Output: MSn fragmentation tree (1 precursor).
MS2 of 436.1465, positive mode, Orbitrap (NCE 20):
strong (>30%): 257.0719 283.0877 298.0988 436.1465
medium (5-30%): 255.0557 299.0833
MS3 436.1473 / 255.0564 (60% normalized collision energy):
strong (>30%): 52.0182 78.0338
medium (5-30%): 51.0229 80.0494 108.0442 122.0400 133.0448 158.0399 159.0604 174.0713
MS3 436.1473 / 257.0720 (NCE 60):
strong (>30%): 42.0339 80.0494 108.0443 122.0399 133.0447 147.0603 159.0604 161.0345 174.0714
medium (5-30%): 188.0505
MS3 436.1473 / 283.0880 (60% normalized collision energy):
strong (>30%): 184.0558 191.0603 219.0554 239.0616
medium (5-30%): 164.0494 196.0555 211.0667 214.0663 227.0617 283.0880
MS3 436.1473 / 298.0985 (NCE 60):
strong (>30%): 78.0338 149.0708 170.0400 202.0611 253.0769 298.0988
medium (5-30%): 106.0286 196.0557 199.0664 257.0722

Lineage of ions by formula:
C24H20F2N3O3+, minus C10H12FNO gives C14H8FN2O2+
C24H20F2N3O3+, minus C10H10FNO gives C14H10FN2O2+
C24H20F2N3O3+, minus C8H8FNO gives C16H12FN2O2+
C24H20F2N3O3+, minus C8H7FO gives C16H13FN3O2+
Adduct	[M+H]+
Formula	C24H19F2N3O3
Smiles	Cc1noc2nc(-c3ccc(F)cc3)cc(C(=O)N3CCOC(c4cccc(F)c4)C3)c12
